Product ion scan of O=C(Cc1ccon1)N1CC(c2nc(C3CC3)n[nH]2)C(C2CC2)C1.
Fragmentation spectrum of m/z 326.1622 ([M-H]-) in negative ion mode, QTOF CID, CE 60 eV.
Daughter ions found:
121.064 9
122.073 3
134.073 14
147.080 3
158.073 14
172.089 13
174.104 100
217.146 30
CCS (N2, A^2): 192.4
